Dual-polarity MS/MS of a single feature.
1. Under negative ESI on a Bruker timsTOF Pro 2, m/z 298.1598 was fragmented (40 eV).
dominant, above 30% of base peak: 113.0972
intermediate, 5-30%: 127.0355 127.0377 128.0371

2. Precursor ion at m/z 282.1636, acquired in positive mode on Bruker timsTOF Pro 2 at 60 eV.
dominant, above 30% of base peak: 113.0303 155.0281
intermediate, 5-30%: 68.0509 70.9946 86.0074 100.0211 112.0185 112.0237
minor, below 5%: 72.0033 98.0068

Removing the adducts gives 299.1671 from 298.1598 as [M-H]-, 299.1669 from 282.1636 as [M+H-H2O]+.
Question: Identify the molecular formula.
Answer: C14H25N3O2S
Question: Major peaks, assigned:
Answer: from the [M-H]- precursor, 113.0972 C7H13O-
Question: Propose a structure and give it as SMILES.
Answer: Cc1ncc(CNC(=O)NCC(C)(C)C(O)C(C)C)s1
